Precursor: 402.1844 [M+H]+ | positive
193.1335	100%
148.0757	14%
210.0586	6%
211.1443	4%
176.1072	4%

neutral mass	401.1773
formula	C21H27N3O3S
groups	amide; secondary amine; sulfonamide; benzene ring
smiles	CN(C)C(=O)c1cccc(CCNC2CCCc3ccc(S(N)(=O)=O)cc32)c1
instrument	Orbitrap ID-X
collision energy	NCE 20%
